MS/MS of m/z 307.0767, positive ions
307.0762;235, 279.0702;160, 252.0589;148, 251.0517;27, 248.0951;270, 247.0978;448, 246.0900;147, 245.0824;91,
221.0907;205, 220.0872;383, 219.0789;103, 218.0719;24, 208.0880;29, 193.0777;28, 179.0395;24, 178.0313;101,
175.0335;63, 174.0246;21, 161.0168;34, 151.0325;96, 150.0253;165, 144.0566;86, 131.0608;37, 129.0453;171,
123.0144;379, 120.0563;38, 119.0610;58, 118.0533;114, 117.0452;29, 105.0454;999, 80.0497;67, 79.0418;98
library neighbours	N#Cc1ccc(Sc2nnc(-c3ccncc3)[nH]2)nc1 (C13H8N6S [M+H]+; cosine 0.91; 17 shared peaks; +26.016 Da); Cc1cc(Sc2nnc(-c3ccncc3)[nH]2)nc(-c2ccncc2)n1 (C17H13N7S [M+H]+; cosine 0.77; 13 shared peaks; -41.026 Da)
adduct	[M+H]+
candidate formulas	C15H10N6S (+2.2 ppm), C14H12ClFN4O (+3.5 ppm), C10H18F3O3PS (+9.1 ppm); 72 CHNOPSFCl formulas within 10 ppm
formula	C15H10N6S
smiles	S(c1cnc2ccccc2n1)c1nnc(-c2ccncc2)[nH]1
name	2-{[5-(pyridin-4-yl)-4H-1,2,4-triazol-3-yl]sulfanyl}quinoxaline
instrument	Bruker timsTOF Pro 2
collision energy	40 eV
ccs	174.7
